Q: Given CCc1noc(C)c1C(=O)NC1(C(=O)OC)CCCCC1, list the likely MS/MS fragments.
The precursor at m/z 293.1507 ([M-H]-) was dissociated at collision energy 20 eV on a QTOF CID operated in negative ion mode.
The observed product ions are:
109.048=3, 135.055=3 <C7H7N2O->, 162.093=86,
217.132=17, 217.135=62 <C13H17N2O->, 233.130=4 <C13H17N2O2->,
233.159=3, 261.123=100 <C14H17N2O3->, 293.151=64 <C15H21N2O4->
